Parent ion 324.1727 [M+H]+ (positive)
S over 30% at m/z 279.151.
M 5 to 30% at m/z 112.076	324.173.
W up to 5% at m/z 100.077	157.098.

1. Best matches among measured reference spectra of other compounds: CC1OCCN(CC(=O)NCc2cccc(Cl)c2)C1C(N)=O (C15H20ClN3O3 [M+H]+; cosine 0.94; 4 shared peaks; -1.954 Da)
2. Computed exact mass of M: 323.1645
3. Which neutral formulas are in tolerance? C16H22FN3O3 (+2.8 ppm), C10H23FN7O2P (+6.0 ppm), C9H25N9S2 (-6.2 ppm), C19H21N3O2 (+6.3 ppm), C9H19F2N9O2 (+7.6 ppm); 30 CHNOPSFCl formulas within 10 ppm
4. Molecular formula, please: C16H22FN3O3
5. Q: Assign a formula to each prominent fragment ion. 279.151 C15H20FN2O2+, 157.098 C7H13N2O2+, 112.076 C6H10NO+
6. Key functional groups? amide; tertiary amine; benzene ring; morpholine; aryl fluoride
7. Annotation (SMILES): Cc1ccc(CNC(=O)CN2CCOC(C)C2C(N)=O)cc1F
8. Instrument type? Bruker timsTOF Pro 2
9. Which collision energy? 20 eV
10. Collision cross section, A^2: 180.5
